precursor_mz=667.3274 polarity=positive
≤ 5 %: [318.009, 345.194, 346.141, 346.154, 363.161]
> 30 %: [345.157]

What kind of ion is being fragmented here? [2M+Na]+. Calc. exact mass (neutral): 322.1681. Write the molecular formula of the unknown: C20H22N2O2. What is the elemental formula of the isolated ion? C40H44N4NaO4+. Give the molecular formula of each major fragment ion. 345.157 C20H22N2NaO2+. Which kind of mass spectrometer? Bruker timsTOF Pro 2. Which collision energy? stepped 20/40/60 eV. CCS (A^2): 271.9.
